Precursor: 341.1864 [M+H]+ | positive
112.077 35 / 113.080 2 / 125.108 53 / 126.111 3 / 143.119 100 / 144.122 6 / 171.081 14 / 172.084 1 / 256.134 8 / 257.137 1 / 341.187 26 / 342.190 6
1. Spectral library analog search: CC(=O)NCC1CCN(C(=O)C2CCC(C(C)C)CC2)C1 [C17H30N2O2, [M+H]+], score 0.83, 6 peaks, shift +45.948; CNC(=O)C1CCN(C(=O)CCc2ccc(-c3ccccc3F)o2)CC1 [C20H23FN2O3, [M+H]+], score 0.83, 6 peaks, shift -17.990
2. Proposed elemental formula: C20H24N2O3
3. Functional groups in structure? amide, lactam, methoxy, benzene ring
4. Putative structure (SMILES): COc1ccc2cccc(CC(=O)N(C)CCN3CCCC3=O)c2c1
5. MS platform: Bruker timsTOF Pro 2
6. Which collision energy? 20 eV
7. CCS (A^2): 174.4
